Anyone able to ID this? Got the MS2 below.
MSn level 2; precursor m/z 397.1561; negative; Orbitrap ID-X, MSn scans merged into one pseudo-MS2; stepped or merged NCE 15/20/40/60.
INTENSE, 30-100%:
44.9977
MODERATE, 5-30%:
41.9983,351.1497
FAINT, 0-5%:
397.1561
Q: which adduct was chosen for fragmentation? [M+HCOO]-. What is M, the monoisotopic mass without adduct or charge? 352.1569. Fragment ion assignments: 351.1497 C16H23N4O3S-, 41.9983 CNO-. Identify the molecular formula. C16H24N4O3S. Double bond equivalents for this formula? 7. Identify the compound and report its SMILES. Cc1ccc(S(=O)(=O)N2CCC(N3CCNCC3)C2)cc1C(N)=O.
